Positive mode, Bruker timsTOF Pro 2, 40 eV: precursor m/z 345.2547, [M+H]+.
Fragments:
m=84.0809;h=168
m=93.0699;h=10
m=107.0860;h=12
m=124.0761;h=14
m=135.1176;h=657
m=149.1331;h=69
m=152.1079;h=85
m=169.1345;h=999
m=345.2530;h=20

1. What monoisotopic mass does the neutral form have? 344.2464
2. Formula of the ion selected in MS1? C21H33N2O2+
3. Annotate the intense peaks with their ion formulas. 169.1345 C9H17N2O+, 152.1079 C9H14NO+, 149.1331 C11H17+, 135.1176 C10H15+, 84.0809 C5H10N+
4. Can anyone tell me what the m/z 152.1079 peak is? C9H14NO+
5. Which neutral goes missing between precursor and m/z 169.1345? C12H16O
6. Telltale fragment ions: 84.0809 = tetrahydropyridinium (piperidine type)
7. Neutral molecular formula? C21H32N2O2
8. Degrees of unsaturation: 7
9. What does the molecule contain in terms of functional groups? amide, lactam, piperidine
10. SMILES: O=C(CC12CC3CC(CC(C3)C1)C2)N1CCC(N2CCCC2=O)CC1
